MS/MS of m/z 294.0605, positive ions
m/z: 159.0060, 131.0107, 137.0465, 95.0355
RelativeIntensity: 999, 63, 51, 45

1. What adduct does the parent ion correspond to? [M+H]+
2. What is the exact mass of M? 293.0524
3. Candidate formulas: C8H18Cl2FN3OS (+0.2 ppm), C9H15F4NOS2 (+0.4 ppm), C12H6F3N5O (+2.7 ppm), C9H8ClN9O (-2.8 ppm), C8H15Cl2F2N3O2 (+7.8 ppm); 51 CHNOPSFCl formulas within 10 ppm
4. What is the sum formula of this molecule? C12H6F3N5O
5. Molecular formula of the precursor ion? C12H7F3N5O+
6. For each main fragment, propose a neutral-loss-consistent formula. 159.0060 C7H2F3O+, 131.0107 C6H2F3+
7. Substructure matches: amide, benzene ring, pyrimidine, aryl fluoride
8. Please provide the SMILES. O=C(Nc1ccnc2ncnn12)c1c(F)cc(F)cc1F
9. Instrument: Bruker timsTOF Pro 2
10. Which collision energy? 40 eV
11. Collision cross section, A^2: 158.4
